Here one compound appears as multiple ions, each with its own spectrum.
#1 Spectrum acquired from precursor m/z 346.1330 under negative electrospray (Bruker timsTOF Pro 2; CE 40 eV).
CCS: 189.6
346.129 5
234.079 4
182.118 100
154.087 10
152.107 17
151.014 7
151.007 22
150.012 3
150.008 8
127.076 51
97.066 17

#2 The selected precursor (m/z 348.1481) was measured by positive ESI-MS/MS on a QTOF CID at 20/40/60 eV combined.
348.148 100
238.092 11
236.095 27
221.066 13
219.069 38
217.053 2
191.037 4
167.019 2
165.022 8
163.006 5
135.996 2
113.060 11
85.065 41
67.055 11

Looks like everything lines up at 347.1403 from 346.1330 as [M-H]-; 347.1408 from 348.1481 as [M+H]+ neutral.
Formula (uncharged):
C18H22ClN3O2
Label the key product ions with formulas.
from the [M-H]- precursor, 182.118 C10H16NO2-, 152.107 C9H14NO-, 151.007 C7H4ClN2-, 127.076 C7H11O2-, 97.066 C6H9O-
Q: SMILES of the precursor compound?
N#Cc1ccc(N2CCC(NC(=O)C3CCOCC3)CC2)cc1Cl
